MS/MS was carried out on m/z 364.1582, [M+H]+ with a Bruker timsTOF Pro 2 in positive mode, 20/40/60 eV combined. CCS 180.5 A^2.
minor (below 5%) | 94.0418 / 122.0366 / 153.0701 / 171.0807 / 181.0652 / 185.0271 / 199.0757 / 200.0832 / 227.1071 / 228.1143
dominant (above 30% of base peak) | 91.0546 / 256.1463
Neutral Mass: 363.1504
Formula: C19H25NO4S
Rdbe: 8
Groups: sulfonamide; benzene ring
Smiles: c1(OCC)ccc(OCC)c(S(=O)(=O)N(CC)Cc2ccccc2)c1
